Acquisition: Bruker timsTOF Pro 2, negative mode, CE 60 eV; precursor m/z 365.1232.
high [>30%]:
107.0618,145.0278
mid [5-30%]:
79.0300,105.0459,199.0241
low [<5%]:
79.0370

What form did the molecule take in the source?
[M-H]-
Which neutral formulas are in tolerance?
C17H17F3N4O2 (+0.3 ppm), C19H21ClF2N2O (-1.6 ppm), C14H24ClFN4O2S (+3.3 ppm), C17H22F4O2S (+7.7 ppm), C12H24ClN6O3P (-8.5 ppm); 99 CHNOPSFCl formulas within 10 ppm
Provide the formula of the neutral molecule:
C17H17F3N4O2
Which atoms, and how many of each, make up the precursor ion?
C17H16F3N4O2-
Interpret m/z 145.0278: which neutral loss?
C10H12N4O2
What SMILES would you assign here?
CC(NC(=O)c1cnn2c1CCC2)(C(N)=O)c1cccc(C(F)(F)F)c1
Name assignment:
2-({4H,5H,6H-pyrrolo[1,2-b]pyrazol-3-yl}formamido)-2-[3-(trifluoromethyl)phenyl]propanamide
